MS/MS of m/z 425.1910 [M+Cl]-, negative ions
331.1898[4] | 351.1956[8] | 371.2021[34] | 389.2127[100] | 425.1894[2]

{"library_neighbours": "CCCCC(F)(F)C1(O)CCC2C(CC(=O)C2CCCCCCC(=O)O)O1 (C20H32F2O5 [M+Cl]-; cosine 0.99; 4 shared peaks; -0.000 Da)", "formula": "C20H32F2O5", "class": "Eicosanoids", "groups": "carboxylic acid, ketone, alcohol", "smiles": "FC(F)(CCCC)C(=O)CCC1C(O)CC(=O)C1CCCCCCC(=O)O", "name": "Prostan-1-oic acid, 16,16-difluoro-11-hydroxy-9,15-dioxo-, (11alpha)-", "instrument": "Orbitrap ID-X", "collision_energy": "NCE 15%"}
